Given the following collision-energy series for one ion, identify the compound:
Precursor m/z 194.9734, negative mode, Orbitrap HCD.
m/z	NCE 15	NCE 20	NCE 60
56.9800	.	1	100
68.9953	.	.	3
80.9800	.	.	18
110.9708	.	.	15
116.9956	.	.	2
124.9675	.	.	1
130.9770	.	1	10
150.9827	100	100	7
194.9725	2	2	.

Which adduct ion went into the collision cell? [M-H]-. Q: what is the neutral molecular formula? C6H3F3O2S. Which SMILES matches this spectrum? O=C(O)c1ccc(C(F)(F)F)s1.
